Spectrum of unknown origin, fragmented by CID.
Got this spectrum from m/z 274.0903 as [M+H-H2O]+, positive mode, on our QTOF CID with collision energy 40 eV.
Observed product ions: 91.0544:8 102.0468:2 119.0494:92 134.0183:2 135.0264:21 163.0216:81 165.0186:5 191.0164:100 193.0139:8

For [M+H-H2O]+ the neutral molecule weighs 274.0903 + 17.0033 = 291.0936.
Of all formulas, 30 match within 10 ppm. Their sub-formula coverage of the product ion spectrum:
C7H19ClFN5O2S +1.3 ppm, 93%
C15H17NO3S +2.3 ppm, 96%
C10H18ClN5OS +5.3 ppm, 96%
C9H18N5O2PS +5.9 ppm, 98%
Parsimony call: C15H17NO3S (+2.3 ppm, RDBE 8) beats C9H18N5O2PS, which covers the fragments equally but needs more heteroatom kinds.
Here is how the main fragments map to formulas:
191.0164 C10H7O2S+, loss of C5H9N
163.0216 C9H7OS+, loss of C6H9NO
135.0264 C8H7S+, loss of C7H9NO2
These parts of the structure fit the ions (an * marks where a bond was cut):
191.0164 *C(=O)c1ccc(-c2ccc(C)o2)s1
163.0216 *c1ccc(-c2ccc(C)o2)s1
The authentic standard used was N-{[1-(hydroxymethyl)cyclopropyl]methyl}-5-(5-methylfuran-2-yl)thiophene-2-carboxamide, C15H17NO3S, SMILES N(CC1(CO)CC1)C(=O)c1ccc(-c2ccc(C)o2)s1.
